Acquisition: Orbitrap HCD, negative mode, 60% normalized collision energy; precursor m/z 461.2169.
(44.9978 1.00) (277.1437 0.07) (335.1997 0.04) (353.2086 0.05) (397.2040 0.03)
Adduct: [M+HCOO]-
Formula: C24H32O6
Precursor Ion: C25H33O8-
Fragments: 335.1997 C23H27O2-; 277.1437 C16H21O4-
Class: Steroid lactones
Groups: ketone; alcohol; steroid-type tetracycle
Smiles: CC12CCC(O)CC1CCC1C2C(O)C(=O)C2(C)C(c3ccc(=O)oc3)CCC12O
Name: Arenobufagin
